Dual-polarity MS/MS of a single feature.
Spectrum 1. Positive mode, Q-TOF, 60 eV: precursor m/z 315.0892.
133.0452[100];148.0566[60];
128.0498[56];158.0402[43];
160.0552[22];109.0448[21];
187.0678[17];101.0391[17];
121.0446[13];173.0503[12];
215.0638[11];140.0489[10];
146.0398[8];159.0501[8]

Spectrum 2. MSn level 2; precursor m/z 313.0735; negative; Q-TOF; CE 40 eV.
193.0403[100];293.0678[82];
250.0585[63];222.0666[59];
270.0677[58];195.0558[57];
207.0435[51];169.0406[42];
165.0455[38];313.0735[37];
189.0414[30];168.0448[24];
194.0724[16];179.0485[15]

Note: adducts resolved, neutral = 314.0819 from 315.0892 as [M+H]+, 314.0808 from 313.0735 as [M-H]-.
Formula: C15H11FN4O3
Fragments: from the [M-H]- precursor, 293.0678 C15H9N4O3-, 189.0414 C8H5N4O2-
Smiles: Cn1c(=O)[nH]c(=O)c2nc(C=Cc3ccccc3F)c(O)nc21
Name: 6-[2-(2-fluorophenyl)ethenyl]-7-hydroxy-1-methyl-1,2,3,4-tetrahydropteridine-2,4-dione
